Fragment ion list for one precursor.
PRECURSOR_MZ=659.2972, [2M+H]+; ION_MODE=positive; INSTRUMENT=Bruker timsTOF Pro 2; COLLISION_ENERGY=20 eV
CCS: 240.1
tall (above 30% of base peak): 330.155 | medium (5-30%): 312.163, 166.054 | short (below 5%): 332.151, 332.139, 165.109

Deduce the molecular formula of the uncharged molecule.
C16H24FNO3S
SMILES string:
c1ccc(C(NC(=O)CS(=O)(=O)C(C)C)C(C)(C)C)cc1F
